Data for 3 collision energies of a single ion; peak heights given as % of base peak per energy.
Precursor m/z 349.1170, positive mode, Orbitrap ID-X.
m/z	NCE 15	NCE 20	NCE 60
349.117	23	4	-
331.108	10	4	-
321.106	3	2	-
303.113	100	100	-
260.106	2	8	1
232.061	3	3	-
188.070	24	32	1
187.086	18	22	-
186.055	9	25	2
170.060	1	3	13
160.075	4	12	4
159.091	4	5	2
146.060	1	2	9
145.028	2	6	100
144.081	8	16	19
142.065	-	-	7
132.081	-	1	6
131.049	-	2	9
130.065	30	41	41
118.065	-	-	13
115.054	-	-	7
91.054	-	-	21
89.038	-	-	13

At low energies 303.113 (C19H15N2O2+) dominates the spectrum; 145.028 (C9H5O2+) does so at high energies.
1. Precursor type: [M+H]+
2. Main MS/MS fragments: 331.108 C20H15N2O3+, 303.113 C19H15N2O2+, 188.070 C11H10NO2+, 187.086 C11H11N2O+, 186.055 C11H8NO2+, 170.060 C11H8NO+, 160.075 C10H10NO+, 145.028 C9H5O2+
3. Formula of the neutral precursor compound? C20H16N2O4
4. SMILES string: O=C(NC(Cc1c[nH]c2ccccc12)C(=O)O)c1cc2ccccc2o1
